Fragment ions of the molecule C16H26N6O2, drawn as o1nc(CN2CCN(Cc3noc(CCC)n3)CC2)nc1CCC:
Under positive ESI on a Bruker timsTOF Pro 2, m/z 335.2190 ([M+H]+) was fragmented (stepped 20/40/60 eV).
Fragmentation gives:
70.066:4 82.065:12 83.061:16 95.061:6 96.068:5 97.076:5 98.084:36 110.073:4 111.092:72 153.114:15 223.156:100 335.220:24
Collision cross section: 188.7
